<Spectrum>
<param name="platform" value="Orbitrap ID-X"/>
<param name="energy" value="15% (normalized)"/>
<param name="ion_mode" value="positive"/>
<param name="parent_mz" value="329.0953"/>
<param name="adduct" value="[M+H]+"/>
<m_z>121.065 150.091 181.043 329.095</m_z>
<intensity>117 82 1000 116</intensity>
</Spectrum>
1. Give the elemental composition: C17H16N2O3S
2. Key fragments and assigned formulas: 181.043 C8H9N2OS+, 150.091 C9H12NO+, 121.065 C8H9O+
3. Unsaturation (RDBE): 11
4. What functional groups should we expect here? amide, methoxy, benzene ring, thiophene
5. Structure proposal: COc1ccc(CC(=O)NCc2cc(-c3cccs3)on2)cc1
